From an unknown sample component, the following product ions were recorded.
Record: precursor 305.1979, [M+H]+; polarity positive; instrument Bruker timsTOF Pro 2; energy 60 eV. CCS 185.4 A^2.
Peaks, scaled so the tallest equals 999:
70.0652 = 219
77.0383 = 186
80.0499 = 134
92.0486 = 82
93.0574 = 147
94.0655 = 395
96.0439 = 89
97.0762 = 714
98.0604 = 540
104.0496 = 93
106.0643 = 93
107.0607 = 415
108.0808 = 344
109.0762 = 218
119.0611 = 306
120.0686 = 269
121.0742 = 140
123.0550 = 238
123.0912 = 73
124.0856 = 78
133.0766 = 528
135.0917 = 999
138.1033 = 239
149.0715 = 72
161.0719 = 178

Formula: C16H24N4O2
Smiles: Cn1ncc(C2C(C(=O)NCC=C(C)C)CC(=O)N2C)c1C
